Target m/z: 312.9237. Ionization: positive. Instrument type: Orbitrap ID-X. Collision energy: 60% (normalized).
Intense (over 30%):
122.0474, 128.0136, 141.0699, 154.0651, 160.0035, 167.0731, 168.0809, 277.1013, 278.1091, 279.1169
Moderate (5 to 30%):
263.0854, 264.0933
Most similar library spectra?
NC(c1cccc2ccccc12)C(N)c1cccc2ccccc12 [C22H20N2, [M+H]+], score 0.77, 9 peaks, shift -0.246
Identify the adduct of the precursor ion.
[M+H]+
Top-ranked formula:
C7H6ClIN2O2
Report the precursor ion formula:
C7H7ClIN2O2+
What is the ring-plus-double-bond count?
5
Annotated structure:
c1c(N)nc(Cl)c(I)c1C(=O)OC
